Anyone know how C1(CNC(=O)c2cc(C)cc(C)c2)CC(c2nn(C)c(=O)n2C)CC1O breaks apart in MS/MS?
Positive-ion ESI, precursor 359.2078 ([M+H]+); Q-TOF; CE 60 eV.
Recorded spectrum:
abundant (> 30 %): 105.0704, 133.0653. less abundant (5–30 %): 77.0385, 79.0542, 103.0546.
CCS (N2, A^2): 192.9
